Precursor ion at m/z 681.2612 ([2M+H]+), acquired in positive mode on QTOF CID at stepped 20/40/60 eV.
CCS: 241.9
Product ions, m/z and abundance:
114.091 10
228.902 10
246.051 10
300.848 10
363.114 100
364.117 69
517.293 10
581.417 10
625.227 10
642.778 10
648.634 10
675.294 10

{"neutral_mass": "340.1257", "formula": "C16H21FN2O3S", "fragments": "114.091 C6H12NO+", "groups": "amide; sulfonamide; benzene ring; pyrrolidine; aryl fluoride", "smiles": "CC(=O)N(CC1CCCN1S(=O)(=O)c1ccccc1F)C1CC1"}
